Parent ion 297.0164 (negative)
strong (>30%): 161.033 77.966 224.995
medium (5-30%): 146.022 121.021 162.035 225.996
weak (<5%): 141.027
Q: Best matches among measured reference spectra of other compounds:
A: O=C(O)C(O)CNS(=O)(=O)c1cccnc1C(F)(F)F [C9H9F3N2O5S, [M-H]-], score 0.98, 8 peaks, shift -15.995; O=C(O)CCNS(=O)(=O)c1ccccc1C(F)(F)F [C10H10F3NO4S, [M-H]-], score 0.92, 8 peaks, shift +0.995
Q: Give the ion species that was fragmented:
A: [M-H]-
Q: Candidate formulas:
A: C9H9F3N2O4S (+0.6 ppm), C8H11ClF4O5 (+1.9 ppm), C13H15O2PS2 (-4.8 ppm), C15H4F6 (+6.6 ppm); 77 CHNOPSFCl formulas within 10 ppm
Q: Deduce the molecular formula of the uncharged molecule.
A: C9H9F3N2O4S
Q: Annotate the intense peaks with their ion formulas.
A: 224.995 C6H4F3N2O2S-; 146.022 C6H3F3N-; 77.966 NO2S-
Q: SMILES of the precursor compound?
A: O=C(O)CCNS(=O)(=O)c1cccnc1C(F)(F)F
Q: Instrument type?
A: Bruker timsTOF Pro 2
Q: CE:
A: 40 eV
Q: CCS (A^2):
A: 152.5
